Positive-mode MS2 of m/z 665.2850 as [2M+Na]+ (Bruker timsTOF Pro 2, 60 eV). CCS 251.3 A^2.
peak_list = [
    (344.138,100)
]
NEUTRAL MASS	321.1477
FORMULA	C19H19N3O2
